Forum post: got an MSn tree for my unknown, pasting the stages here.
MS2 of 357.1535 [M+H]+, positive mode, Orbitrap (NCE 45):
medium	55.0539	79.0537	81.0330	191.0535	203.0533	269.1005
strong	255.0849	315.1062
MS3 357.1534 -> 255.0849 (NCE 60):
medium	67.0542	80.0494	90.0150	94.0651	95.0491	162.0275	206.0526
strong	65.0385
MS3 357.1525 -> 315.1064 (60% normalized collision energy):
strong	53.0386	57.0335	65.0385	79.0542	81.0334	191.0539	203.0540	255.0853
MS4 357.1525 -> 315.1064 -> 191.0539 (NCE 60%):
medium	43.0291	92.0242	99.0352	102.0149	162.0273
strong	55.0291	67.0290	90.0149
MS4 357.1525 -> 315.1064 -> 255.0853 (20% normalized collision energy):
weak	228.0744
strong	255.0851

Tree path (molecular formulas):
C16H20F3N4O2+ -(C5H10O2)-> C11H10F3N4+
C16H20F3N4O2+ -(C3H6)-> C13H14F3N4O2+ -(C7H8O2)-> C6H6F3N4+
C16H20F3N4O2+ -(C3H6)-> C13H14F3N4O2+ -(C2H4O2)-> C11H10F3N4+
FORMULA: C16H19F3N4O2
CLASS: Amines
NAME: Ketohexokinase inhibitor 1
SMILES: OC(=O)CC1C2CN(c3cc(C(F)(F)F)nc(N4CCC4C)n3)CC12
